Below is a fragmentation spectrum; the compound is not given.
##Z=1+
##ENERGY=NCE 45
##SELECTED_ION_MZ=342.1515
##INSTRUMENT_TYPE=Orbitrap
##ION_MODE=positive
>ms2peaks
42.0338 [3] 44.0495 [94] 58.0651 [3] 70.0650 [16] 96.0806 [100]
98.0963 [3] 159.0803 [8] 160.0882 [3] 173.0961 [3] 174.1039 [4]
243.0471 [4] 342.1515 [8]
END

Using [M+H]+, the arithmetic 342.1515 - 1.0073 gives 341.1442 Da for M.
Candidates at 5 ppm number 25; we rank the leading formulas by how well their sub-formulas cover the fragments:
C10H21F2N7O2S -1.0 ppm, 100%
C12H19N7O5 -1.6 ppm, 100%
C20H23NO2S -2.1 ppm, 100%
Fragments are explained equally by C20H23NO2S and C12H19N7O5; identified formula C20H23NO2S (-2.1 ppm, RDBE 10).
Product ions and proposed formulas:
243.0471 C14H11O2S+, loss of C6H13N
174.1039 C12H14O+, loss of C8H10NOS
173.0961 C12H13O+, loss of C8H11NOS
160.0882 C11H12O+, loss of C9H12NOS
159.0803 C11H11O+, loss of C9H13NOS
96.0806 C6H10N+, loss of C14H14O2S
70.0650 C4H8N+, loss of C16H16O2S
58.0651 C3H8N+, loss of C17H16O2S
44.0495 C2H6N+, loss of C18H18O2S
Fragment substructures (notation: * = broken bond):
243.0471 *C1Oc2ccccc2Sc2ccc(OC)cc21
96.0806 *C1CCN(C)CC1
Formula C20H23NO2S - structure COc1ccc2c(c1)C(C1CCN(C)CC1)Oc1ccccc1S2.
